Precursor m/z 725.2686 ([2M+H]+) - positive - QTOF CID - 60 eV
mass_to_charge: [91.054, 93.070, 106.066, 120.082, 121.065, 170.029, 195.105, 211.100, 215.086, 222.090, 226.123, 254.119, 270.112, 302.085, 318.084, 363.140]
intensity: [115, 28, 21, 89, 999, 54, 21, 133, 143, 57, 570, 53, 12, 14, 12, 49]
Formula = C18H22N2O4S
Fragments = 226.123 C15H16NO+, 121.065 C8H9O+, 91.054 C7H7+
Diagnostic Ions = 91.054 = benzyl/tropylium
Rdbe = 9
Smiles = COc1ccccc1CC(=O)Nc1cc(S(=O)(=O)N(C)C)ccc1C
Name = N-[5-(dimethylsulfamoyl)-2-methylphenyl]-2-(2-methoxyphenyl)acetamide
